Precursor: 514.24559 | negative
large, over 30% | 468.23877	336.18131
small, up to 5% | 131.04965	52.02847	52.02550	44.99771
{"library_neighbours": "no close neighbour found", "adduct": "[M+HCOO]-", "neutral_mass": "469.2478", "formula": "C28H31N5O2", "fragments": "468.23877 C28H30N5O2-, 336.18131 C19H22N5O-, 131.04965 C9H7O-", "neutral_losses": "CH2O2 (formic acid from the adduct) to 468.23877", "class": "Organoheterocyclic compounds / Pyrrolopyrimidines", "smiles": "n1c(Nc2cccc(CN3CCCC3)c2)ncc2c1N(C1CCc3c(O)cccc31)C(=O)C2(C)C", "instrument": "Orbitrap ID-X", "collision_energy": "20% (normalized)"}
